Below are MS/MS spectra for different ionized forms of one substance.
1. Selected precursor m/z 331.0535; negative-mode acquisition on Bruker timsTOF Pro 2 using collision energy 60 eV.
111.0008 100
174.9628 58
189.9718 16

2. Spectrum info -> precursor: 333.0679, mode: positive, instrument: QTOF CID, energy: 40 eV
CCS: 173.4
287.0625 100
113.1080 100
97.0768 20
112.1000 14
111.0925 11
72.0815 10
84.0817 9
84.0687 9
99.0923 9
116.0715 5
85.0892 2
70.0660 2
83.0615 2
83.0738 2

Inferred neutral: 332.0608 from 331.0535 as [M-H]-; 332.0606 from 333.0679 as [M+H]+
1. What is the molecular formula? C13H17ClN2O4S
2. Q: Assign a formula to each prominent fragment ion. from the [M+H]+ precursor, 287.0625 C12H16ClN2O2S+, 113.1080 C6H13N2+, 112.1000 C6H12N2+, 111.0925 C6H11N2+, 97.0768 C5H9N2+
3. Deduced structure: O=C(O)C(C)N1CCN(S(=O)(=O)c2ccc(Cl)cc2)CC1
